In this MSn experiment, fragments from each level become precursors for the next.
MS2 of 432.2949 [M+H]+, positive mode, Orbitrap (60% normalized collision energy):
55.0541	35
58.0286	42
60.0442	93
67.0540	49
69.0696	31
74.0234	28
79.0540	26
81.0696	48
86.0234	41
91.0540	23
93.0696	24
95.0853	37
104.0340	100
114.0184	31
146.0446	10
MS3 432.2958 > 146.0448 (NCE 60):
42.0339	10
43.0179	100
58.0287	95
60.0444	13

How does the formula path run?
C22H42NO7+ -(C17H34O3)-> C5H8NO4+
What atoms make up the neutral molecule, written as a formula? C22H41NO7
So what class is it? Fatty Acyls / Fatty acids and conjugates
Can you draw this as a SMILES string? CCCCCCC(O)CCCCCCC=CC(O)C(OC(C)=O)C(O)C(N)C(=O)O
Substance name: Fumifungin
